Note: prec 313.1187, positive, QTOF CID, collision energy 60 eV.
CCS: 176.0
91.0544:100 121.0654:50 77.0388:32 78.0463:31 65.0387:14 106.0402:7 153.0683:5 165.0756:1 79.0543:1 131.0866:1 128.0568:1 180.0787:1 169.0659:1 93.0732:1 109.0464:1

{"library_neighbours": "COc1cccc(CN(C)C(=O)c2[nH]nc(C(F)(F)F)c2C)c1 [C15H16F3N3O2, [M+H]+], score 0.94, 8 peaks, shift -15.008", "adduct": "[M+H]+", "neutral_mass": "312.1110", "candidate_formulas": "C17H16N2O4 (+1.3 ppm), C18H12N6 (-3.0 ppm), C13H23F2O2PS (-3.3 ppm), C15H21O5P (-4.0 ppm), C11H17N6O3P (+4.6 ppm); 53 CHNOPSFCl formulas within 10 ppm", "formula": "C17H16N2O4", "fragments": "121.0654 C8H9O+, 91.0544 C7H7+, 78.0463 C6H6+, 77.0388 C6H5+, 65.0387 C5H5+", "class": "Organoheterocyclic compounds > Benzoxazoles", "smiles": "COc1cccc(CNC(=O)Cn2c(=O)oc3ccccc32)c1"}
